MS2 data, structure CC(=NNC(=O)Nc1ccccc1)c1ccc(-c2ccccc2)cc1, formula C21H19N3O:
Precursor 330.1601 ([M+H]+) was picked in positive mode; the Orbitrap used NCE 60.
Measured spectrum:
strong (>30%): 94.065 133.063 152.062 153.070 167.085 180.080 194.096 195.104
medium (5-30%): 83.024 95.049 105.069 179.073 181.064 208.087 209.095 237.102
